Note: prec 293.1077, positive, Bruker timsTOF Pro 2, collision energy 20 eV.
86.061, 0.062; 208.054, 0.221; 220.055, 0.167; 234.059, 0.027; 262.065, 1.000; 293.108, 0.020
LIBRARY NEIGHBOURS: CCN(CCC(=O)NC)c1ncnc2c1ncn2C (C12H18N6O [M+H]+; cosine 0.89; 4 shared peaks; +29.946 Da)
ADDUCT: [M+H]+
NEUTRAL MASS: 292.0994
FORMULA: C13H16N4O2S
SMILES: CNC(=O)CCN(C)c1nnc(-c2ccc(O)cc2)s1
